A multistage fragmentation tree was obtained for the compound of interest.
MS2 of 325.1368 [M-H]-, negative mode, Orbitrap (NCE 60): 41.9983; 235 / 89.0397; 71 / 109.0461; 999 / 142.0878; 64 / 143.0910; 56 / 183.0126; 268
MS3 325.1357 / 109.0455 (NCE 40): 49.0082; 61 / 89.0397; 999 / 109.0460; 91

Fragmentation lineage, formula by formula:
C19H18FN2O2-, minus C12H12N2O2 gives C7H6F-
Formula	C19H19FN2O2
Smiles	O=C(Cc1cccc(F)c1)NC1CCC(=O)NC1c1ccccc1
Name	rac-2-(3-fluorophenyl)-N-[(2R,3S)-6-oxo-2-phenylpiperidin-3-yl]acetamide
